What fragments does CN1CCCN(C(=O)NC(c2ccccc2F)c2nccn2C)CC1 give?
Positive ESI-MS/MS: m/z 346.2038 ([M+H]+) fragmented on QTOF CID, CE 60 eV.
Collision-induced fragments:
# over 30%
148.056,188.075,189.083
# 5 to 30%
101.039,115.123,121.045,128.050,162.071,173.052,174.058
# up to 5%
72.081,87.092,109.043,115.055,134.040,169.077,187.067
CCS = 175.5
